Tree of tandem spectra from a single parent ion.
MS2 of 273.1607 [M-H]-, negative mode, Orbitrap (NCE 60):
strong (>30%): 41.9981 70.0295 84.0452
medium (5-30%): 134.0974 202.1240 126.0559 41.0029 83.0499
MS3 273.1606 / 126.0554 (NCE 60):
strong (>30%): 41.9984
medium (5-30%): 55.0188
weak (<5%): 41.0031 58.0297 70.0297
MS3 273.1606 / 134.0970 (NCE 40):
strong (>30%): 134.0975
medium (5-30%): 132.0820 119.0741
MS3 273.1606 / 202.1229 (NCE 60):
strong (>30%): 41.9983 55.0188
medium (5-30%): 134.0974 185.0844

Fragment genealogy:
C16H21N2O2-, minus C10H13N gives C6H8NO2-
C16H21N2O2-, minus C7H9NO2 gives C9H12N-
C16H21N2O2-, minus C3H5NO gives C13H16NO-
formula: C16H22N2O2
smiles: CCc1cc(NC(=O)C2(C)CCC(=O)NC2)ccc1C
